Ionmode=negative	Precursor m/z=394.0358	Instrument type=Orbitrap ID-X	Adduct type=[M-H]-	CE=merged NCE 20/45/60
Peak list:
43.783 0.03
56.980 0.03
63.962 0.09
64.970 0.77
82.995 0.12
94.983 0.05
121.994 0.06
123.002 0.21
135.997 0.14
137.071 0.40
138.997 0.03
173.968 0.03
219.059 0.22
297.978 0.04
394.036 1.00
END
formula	C16H17N3O3S3
smiles	O=S(=O)(NCc1cccs1)c1cc(-c2noc(C3CCCC3)n2)cs1
name	4-(5-CYCLOPENTYL-1,2,4-OXADIAZOL-3-YL)-N-[(THIOPHEN-2-YL)METHYL]THIOPHENE-2-SULFONAMIDE
